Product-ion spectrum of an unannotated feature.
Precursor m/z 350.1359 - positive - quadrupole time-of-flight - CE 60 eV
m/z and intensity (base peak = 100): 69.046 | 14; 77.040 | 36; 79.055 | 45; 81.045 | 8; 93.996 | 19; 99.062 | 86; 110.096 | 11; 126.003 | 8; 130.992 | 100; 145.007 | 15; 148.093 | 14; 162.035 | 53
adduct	[M+H]+
formula	C14H21F2N3O3S
groups	sulfonamide; pyrazole
smiles	CN(C1CCC(F)(F)CC1)S(=O)(=O)c1cnn(C2CCOC2)c1
name	N-(4,4-difluorocyclohexyl)-N-methyl-1-(oxolan-3-yl)-1H-pyrazole-4-sulfonamide
